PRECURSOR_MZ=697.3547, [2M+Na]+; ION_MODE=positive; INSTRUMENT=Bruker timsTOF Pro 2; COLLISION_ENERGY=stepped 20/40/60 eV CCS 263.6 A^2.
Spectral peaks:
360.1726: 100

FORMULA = C17H27N3O2S
